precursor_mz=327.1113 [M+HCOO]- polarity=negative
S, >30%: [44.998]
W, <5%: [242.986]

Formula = C14H19ClN2O2
Precursor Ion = C15H20ClN2O4-
Smiles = C(C)C1(O)CCN(C(=O)NCc2cccc(Cl)c2)C1
Instrument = Orbitrap ID-X, MSn scans merged into one pseudo-MS2
Collision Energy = merged NCE 15/20/40/60
